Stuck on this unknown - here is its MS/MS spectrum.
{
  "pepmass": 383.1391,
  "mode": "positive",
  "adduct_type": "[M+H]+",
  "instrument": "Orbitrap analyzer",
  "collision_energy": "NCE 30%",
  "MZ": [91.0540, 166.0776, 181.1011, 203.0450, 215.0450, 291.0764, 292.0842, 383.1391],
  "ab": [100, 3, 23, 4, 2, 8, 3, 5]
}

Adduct [M+H]+ -> M = 383.1391 - 1.0073 = 382.1318 Da
We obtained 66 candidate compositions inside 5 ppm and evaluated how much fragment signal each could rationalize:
C24H18N2O3 +0.2 ppm, 100%
C22H20F2N2S +0.8 ppm, 100%
C14H16F2N8O3 +1.3 ppm, 100%
Tied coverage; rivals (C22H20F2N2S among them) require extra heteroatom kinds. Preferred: C24H18N2O3, +0.2 ppm, RDBE 17.
Fragment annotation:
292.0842 C17H12N2O3+, loss of C7H7
291.0764 C17H11N2O3+, loss of toluene (C7H8)
203.0450 C10H7N2O3+, loss of C14H12
91.0540 C7H7+, loss of C17H12N2O3; benzyl/tropylium
These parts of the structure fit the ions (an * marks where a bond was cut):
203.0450 *Oc1cc2[nH]cc(C#N)c(=O)c2cc1O*
ID: N#Cc1c[nH]c2cc(OCc3ccccc3)c(OCc3ccccc3)cc2c1=O  FORMULA: C24H18N2O3
